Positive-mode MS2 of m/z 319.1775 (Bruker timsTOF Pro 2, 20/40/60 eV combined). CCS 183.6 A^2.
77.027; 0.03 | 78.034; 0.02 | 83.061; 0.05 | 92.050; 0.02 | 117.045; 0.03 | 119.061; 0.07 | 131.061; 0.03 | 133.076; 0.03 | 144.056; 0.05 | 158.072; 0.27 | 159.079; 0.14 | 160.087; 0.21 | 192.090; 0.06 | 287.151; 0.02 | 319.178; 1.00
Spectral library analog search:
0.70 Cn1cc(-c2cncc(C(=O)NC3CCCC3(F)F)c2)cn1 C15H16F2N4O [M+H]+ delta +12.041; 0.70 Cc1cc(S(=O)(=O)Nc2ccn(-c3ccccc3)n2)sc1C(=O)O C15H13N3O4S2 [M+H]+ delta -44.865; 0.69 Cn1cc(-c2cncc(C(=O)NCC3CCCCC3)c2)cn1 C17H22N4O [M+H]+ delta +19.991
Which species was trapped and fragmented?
[M+H]+
Possible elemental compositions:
C9H22N10OS (+1.1 ppm), C16H22N4O3 (+3.2 ppm), C14H24F2N4S (+3.9 ppm), C12H26F3N2O2P (+5.7 ppm); 24 CHNOPSFCl formulas within 10 ppm
Deduce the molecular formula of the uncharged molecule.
C16H22N4O3
What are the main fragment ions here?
192.090 C10H12N2O2+, 160.087 C9H10N3+, 158.072 C9H8N3+, 144.056 C8H6N3+, 83.061 C4H7N2+
Annotation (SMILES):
COCCN(CCOC)C(=O)c1cc(-n2ccnc2C)ccn1
So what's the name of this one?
N,N-bis(2-methoxyethyl)-4-(2-methyl-1H-imidazol-1-yl)pyridine-2-carboxamide
